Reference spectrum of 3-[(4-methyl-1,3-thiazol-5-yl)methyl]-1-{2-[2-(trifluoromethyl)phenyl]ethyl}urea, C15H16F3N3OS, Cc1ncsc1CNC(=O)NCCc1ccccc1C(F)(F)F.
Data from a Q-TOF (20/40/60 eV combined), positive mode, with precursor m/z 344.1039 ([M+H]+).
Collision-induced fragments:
85.0107	31
86.0061	38
95.0603	29
100.0217	101
102.0371	34
112.0219	163
113.0296	250
133.0449	30
150.0719	67
155.0280	999
157.0238	54
344.1044	954
